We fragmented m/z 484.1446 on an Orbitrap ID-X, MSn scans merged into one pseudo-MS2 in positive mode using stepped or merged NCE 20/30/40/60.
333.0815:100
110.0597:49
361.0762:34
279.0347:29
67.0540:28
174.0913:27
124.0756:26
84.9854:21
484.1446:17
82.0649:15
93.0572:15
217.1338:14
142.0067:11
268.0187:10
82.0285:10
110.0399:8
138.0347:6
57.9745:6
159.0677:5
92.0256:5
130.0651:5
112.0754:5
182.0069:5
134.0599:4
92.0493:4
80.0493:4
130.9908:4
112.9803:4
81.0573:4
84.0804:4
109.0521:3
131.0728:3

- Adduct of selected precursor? [M+H]+
- Possible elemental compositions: C23H22FN5O4S (-0.7 ppm), C31H18FN3O2 (-2.0 ppm), C12H25ClF3N9O4S (-3.6 ppm); 173 CHNOPSFCl formulas within 5 ppm
- Best-fit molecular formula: C23H22FN5O4S
- Any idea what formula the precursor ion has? C23H23FN5O4S+
- SMILES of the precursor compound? COc1ccc(NC(=O)C2CCN(C(=O)c3nnc(C(=O)Nc4ccc(F)cc4)s3)CC2)cc1
- What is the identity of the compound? 1-{5-[(4-FLUOROPHENYL)CARBAMOYL]-1,3,4-THIADIAZOLE-2-CARBONYL}-N-(4-METHOXYPHENYL)PIPERIDINE-4-CARBOXAMIDE
